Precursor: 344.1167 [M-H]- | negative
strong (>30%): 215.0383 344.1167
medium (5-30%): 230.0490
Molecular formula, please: C15H23NO6S
Fragment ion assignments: 230.0490 C9H12NO4S-; 215.0383 C9H11O4S-
Double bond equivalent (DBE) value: 5
Give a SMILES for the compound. COc1cc(C)c(S(=O)(=O)NC(C(=O)O)C(C)(C)C)cc1OC
Instrument: Orbitrap ID-X
Collision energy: NCE 20
